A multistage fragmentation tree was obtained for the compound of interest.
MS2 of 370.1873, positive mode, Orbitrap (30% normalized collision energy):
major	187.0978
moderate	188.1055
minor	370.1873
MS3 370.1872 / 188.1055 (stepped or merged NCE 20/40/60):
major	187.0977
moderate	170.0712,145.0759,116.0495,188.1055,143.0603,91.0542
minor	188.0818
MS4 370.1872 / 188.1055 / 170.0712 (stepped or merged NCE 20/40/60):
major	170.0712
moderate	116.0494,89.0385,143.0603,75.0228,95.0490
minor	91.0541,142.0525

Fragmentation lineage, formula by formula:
C19H24N5O3+, minus C9H12NO3 gives C10H12N4+, minus H4N gives C10H8N3+
Q: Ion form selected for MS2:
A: [M+H]+
Q: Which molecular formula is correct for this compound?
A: C19H23N5O3
Q: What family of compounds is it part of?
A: Benzodiazines
Q: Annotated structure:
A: COc1cc(NCc2ccc3nc(N)nc(N)c3c2C)cc(OC)c1OC
Q: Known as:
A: trimetrexate
